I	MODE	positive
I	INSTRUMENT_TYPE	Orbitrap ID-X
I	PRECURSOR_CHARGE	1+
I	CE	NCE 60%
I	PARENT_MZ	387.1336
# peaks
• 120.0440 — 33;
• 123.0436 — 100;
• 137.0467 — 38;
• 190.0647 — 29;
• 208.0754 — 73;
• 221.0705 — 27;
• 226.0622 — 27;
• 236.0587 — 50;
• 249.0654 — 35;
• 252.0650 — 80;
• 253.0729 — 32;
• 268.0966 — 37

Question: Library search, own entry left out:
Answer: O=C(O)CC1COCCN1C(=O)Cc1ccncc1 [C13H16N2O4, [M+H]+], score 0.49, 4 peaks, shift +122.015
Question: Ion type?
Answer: [M+H]+
Question: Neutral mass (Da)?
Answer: 386.1267
Question: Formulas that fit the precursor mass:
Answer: C23H18N2O4 (-0.9 ppm), C13H24FN2O8P (+2.3 ppm), C14H17F3N8S (+3.7 ppm); 71 CHNOPSFCl formulas within 5 ppm
Question: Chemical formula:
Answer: C23H18N2O4
Question: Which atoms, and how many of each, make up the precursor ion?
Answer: C23H19N2O4+
Question: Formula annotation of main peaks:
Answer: 249.0654 C15H9N2O2+; 236.0587 C14H8N2O2+; 221.0705 C14H9N2O+
Question: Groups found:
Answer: phenol, methoxy, benzene ring, pyrimidine
Question: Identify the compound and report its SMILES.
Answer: COc1ccccc1-n1c(C=Cc2ccc(O)c(O)c2)nc2ccccc2c1=O
